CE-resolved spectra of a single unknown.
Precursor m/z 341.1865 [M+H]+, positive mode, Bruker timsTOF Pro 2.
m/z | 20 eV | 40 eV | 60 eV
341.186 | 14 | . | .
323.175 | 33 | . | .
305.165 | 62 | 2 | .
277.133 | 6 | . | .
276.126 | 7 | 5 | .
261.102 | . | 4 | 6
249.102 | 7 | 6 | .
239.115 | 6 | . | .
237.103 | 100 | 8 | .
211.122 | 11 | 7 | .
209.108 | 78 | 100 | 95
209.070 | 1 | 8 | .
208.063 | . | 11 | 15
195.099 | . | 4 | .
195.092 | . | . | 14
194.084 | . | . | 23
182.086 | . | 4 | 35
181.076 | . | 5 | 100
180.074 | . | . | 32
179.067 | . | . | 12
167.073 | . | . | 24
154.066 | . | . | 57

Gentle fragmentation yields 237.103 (C15H13N2O+) as the main ion, while stronger fragmentation makes 181.076 (C12H9N2+) the main ion.
Fragments: 323.175 C20H23N2O2+, 305.165 C20H21N2O+, 237.103 C15H13N2O+, 211.122 C14H15N2+, 209.108 C14H13N2+, 208.063 C13H8N2O+, 195.092 C13H11N2+, 194.084 C13H10N2+
Formula: C20H24N2O3
Smiles: CCn1c2ccccc2c2cc(NC(=O)C(O)C(C)(O)CC)ccc21
